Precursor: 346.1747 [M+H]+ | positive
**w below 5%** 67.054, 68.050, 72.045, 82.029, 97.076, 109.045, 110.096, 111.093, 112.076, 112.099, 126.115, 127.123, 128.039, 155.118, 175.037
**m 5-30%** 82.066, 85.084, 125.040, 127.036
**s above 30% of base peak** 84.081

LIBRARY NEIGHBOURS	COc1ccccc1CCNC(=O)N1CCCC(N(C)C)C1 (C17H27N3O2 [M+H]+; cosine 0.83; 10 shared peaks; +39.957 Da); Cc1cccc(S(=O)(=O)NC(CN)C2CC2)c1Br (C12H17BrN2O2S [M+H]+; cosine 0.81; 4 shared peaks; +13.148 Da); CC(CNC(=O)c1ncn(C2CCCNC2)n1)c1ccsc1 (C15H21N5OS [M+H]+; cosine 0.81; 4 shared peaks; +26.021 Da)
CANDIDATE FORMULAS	C11H20FN9O3 (+0.3 ppm), C11H28FN5O2S2 (+1.7 ppm), C16H22F3N3O2 (+2.9 ppm), C9H25FN7O4P (-4.5 ppm), C16H28FN3S2 (-10.0 ppm); 47 CHNOPSFCl formulas within 10 ppm
FORMULA	C16H22F3N3O2
FRAGMENTS	127.036 C7H5F2+; 125.040 C7H6FO+; 84.081 C5H10N+
DIAGNOSTIC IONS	109.045 = fluorobenzyl, 84.081 = tetrahydropyridinium (piperidine type)
RDBE	6
GROUPS	tertiary amine, urea, benzene ring, piperidine, aryl fluoride
SMILES	C1(N(C)C)CCCN(C(=O)NCc2c(F)cccc2OC(F)F)C1
INSTRUMENT	Bruker timsTOF Pro 2
COLLISION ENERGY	60 eV
CCS	171.6
